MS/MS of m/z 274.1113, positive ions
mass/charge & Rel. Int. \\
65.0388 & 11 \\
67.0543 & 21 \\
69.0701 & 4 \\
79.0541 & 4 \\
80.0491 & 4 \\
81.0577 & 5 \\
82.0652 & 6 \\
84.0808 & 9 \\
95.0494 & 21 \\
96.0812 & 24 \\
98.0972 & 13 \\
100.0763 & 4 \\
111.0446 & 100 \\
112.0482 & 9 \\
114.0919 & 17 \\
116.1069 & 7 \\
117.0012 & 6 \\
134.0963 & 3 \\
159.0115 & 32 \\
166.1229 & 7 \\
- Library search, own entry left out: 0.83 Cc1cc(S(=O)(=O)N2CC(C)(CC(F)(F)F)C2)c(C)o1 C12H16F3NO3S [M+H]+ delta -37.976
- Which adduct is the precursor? [M+H]+
- Candidate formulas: C12H19NO4S (+2.0 ppm), C9H20FNO5S (-2.2 ppm), C7H14F3N5O3 (-3.1 ppm), C8H18F2N3O3P (-5.0 ppm), C12H20ClN3S (-9.6 ppm); 22 CHNOPSFCl formulas within 10 ppm
- MolecularFormula: C12H19NO4S
- What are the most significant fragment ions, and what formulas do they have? 159.0115 C6H7O3S+, 96.0812 C6H10N+, 95.0494 C6H7O+
- Give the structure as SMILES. Cc1cc(S(=O)(=O)N2CC(C)C(CO)C2)c(C)o1
- MS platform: Bruker timsTOF Pro 2
- Collision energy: 40 eV
- Collision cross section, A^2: 156.6
